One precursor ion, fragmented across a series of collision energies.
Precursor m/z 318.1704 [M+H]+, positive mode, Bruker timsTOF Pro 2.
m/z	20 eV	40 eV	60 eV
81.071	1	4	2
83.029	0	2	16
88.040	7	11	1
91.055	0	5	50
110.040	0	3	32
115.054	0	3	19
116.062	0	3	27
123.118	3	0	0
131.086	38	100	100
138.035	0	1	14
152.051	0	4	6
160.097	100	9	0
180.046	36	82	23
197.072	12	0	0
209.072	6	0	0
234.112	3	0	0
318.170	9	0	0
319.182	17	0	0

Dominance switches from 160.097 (C7H14NO3+) to 131.086 (C10H11+) across the collision energy range.
Fragments: 180.046 C12H6NO+; 160.097 C7H14NO3+; 131.086 C10H11+; 116.062 C9H8+; 115.054 C9H7+; 91.055 C7H7+; 88.040 C3H6NO2+
Formula: C18H23NO4
Smiles: O=C(O)CN(C(=O)Cc1ccc2c(c1)CCC2)C1CCOCC1
